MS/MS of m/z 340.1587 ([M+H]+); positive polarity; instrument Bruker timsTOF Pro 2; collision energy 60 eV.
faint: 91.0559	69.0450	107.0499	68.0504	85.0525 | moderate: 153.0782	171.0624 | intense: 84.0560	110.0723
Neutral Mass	339.1507
Precursor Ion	C15H20F2N5O2+
Fragments	171.0624 C9H9F2O+, 84.0560 C3H6N3+
Formula	C15H19F2N5O2
Rdbe	8
Groups	urea; benzene ring
Smiles	c1(C(C)NC(=O)NCc2cccc(OCC(F)F)c2)nncn1C
